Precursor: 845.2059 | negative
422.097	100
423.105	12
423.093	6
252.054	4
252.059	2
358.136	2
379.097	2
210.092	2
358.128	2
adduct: [2M-H]-
formula: C22H18FN3O3S
smiles: Fc1cccc2[nH]c(-c3ccc(NC(=O)c4cc(S(C)(=O)=O)ccc4C)cc3)nc12
instrument: Bruker timsTOF Pro 2
collision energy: 60 eV
ccs: 282.5
